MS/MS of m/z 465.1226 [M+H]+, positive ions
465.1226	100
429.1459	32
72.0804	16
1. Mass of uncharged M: 464.1151
2. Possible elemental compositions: C23H26ClO6P (-0.5 ppm), C18H18ClF5N6O (+0.5 ppm), C16H27Cl2F5O5 (-0.5 ppm), C24H27ClFO2PS (+2.4 ppm); 187 CHNOPSFCl formulas within 5 ppm
3. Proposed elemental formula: C18H18ClF5N6O
4. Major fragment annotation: 429.1459 C18H18F5N6O+, 72.0804 C4H10N+
5. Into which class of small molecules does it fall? Diazines / Pyrimidines and pyrimidine derivatives
6. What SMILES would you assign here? CNCCCOc1cc(F)c(-c2c(Cl)nc3ncnn3c2NC(C)C(F)(F)F)c(F)c1
7. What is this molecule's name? Cevipabulin
8. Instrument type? Orbitrap ID-X
9. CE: NCE 20
